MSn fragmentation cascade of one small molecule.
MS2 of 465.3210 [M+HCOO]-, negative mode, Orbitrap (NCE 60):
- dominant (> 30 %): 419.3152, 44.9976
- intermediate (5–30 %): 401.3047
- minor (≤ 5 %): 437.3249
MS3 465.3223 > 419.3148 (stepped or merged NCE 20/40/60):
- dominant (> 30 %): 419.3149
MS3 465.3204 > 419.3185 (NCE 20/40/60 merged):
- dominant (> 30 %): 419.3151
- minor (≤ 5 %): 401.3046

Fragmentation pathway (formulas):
C27H45O6- -(CH2O2)-> C26H43O4-
C27H45O6- -(CH2O2)-> C26H43O4-
{"formula": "C26H44O4", "smiles": "CCC1C(O)C2C3CCC(C(C)CCC(=O)O)C3(C)CCC2C2(C)CCC(O)CC12", "name": "Obeticholic acid"}
